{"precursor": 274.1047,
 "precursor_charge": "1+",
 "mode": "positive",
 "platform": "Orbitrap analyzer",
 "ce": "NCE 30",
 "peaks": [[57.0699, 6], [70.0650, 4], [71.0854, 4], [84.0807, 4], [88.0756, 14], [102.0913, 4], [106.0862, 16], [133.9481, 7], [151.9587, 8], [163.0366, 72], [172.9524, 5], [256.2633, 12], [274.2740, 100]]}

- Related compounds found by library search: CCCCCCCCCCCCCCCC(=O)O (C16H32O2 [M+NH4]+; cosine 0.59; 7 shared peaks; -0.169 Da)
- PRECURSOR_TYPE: [M+Na]+
- Neutral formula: C13H17NO4
- Annotate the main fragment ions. 163.0366 C7H8NaO3+; 88.0756 C4H10NO+; 57.0699 C4H9+
- Molecular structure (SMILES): C1CCN(C(=O)c2oc(C)cc2C)C(C(=O)O)C1
